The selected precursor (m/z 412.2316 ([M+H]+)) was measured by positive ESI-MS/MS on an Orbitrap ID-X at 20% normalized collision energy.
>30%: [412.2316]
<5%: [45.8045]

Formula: C20H28F3N5O.
